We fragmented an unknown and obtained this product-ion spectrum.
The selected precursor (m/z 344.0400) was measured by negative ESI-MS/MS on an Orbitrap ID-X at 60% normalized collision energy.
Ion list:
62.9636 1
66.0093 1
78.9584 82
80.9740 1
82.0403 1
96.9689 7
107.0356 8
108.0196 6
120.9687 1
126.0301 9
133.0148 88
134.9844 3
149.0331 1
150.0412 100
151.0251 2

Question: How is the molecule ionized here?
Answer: [M-H]-
Question: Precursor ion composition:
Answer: C10H11N5O7P-
Question: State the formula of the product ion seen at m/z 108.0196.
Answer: C4H2N3O-
Question: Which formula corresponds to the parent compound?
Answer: C10H12N5O7P
Question: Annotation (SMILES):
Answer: O1C2C(COP1(=O)O)OC(N1C=NC3C(=O)N=C(N)N=C31)C2O
